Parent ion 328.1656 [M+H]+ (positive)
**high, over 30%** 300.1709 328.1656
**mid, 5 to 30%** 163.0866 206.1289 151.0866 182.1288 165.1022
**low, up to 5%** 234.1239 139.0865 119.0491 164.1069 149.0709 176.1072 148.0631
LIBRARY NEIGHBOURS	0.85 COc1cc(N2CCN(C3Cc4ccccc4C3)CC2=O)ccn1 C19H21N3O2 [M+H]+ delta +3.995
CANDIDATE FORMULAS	C18H21N3O3 (+0.1 ppm), C11H21N9OS (-2.0 ppm), C11H27ClN5O2P (-2.3 ppm), C12H27Cl2N5O (-2.9 ppm); 19 CHNOPSFCl formulas within 5 ppm
FORMULA	C18H21N3O3
FRAGMENTS	300.1709 C17H22N3O2+; 206.1289 C11H16N3O+; 182.1288 C9H16N3O+; 163.0866 C9H11N2O+; 151.0866 C8H11N2O+
NEUTRAL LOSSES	CO (carbon monoxide) to 300.1709
SMILES	COc1cc(N2CCN(CCOc3ccccc3)CC2=O)ccn1
INSTRUMENT	Orbitrap ID-X
COLLISION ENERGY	20% (normalized)
